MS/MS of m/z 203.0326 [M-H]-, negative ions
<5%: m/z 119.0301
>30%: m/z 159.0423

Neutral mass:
204.0398
Formulas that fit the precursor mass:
C9H7F3O2 (+0.3 ppm), C7H4N6O2 (+1.5 ppm), C7H12N2OS2 (+3.8 ppm)
Which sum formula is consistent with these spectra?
C9H7F3O2
MS2 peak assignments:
159.0423 C8H6F3-
What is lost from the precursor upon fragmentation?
CO2 (carbon dioxide) to 159.0423
Functional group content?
carboxylic acid, benzene ring, trifluoromethyl
Structure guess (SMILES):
O=C(O)Cc1cccc(C(F)(F)F)c1
Known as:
3-(Trifluoromethyl)phenylacetic acid
MS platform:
Orbitrap ID-X, MSn scans merged into one pseudo-MS2
Which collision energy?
stepped or merged NCE 15/20/40/60
